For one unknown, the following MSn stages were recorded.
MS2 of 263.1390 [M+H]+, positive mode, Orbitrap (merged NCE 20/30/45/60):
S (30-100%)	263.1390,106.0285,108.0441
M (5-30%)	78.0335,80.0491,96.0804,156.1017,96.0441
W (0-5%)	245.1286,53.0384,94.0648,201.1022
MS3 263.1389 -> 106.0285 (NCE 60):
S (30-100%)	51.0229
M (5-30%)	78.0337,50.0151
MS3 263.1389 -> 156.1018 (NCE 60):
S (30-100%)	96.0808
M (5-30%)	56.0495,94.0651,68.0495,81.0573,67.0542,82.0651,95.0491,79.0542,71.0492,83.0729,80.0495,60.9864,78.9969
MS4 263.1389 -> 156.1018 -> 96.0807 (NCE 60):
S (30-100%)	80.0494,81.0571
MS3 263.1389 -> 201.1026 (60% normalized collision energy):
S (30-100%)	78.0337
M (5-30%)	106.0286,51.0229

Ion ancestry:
C14H19N2O3+ -(C8H15NO2)-> C6H4NO+
C14H19N2O3+ -(C6H5NO)-> C8H14NO2+ -(C2H4O2)-> C6H10N+
C14H19N2O3+ -(C2H6O2)-> C12H13N2O+
Anyone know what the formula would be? C14H18N2O3
Canonical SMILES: O=C(O)CCC1CCCN(C(=O)c2cccnc2)C1
